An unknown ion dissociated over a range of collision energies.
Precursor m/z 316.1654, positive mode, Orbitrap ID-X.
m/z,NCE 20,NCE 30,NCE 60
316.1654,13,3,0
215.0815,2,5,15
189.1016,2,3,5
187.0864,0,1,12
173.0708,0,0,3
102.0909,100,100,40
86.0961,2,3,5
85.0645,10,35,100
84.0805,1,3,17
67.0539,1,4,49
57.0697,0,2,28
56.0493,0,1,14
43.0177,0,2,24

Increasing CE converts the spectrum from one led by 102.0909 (C5H12NO+) to one led by 85.0645 (C5H9O+).
How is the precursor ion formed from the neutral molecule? [M+H]+
Q: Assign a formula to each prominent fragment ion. 215.0815 C12H11N2O2+, 187.0864 C11H11N2O+, 102.0909 C5H12NO+, 85.0645 C5H9O+, 84.0805 C5H10N+, 67.0539 C5H7+, 57.0697 C4H9+, 56.0493 C3H6N+
Best-fit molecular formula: C17H21N3O3
Write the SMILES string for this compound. O=C(NCC1CCCO1)Nc1cc2c3c(c1)CCN3C(=O)CC2
